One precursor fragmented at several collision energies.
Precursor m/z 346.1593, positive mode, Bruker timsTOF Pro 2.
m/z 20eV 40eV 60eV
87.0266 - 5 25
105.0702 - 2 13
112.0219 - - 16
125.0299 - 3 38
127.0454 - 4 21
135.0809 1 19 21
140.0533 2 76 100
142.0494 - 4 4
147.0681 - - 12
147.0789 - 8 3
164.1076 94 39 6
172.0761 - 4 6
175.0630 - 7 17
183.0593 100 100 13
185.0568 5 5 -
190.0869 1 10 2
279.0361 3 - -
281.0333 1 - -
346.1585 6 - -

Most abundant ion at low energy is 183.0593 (C8H11N2OS+); at high energy it is 140.0533 (C7H10NS+).
Ion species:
[M+H]+
Note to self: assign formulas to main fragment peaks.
183.0593 C8H11N2OS+; 175.0630 C10H9NO2+; 164.1076 C10H14NO+; 147.0681 C9H9NO+; 140.0533 C7H10NS+; 135.0809 C9H11O+; 127.0454 C6H9NS+; 125.0299 C6H7NS+
Formula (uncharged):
C18H23N3O2S
Give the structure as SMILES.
CCc1cnc(CCNC(=O)N2CCc3c(cccc3OC)C2)s1
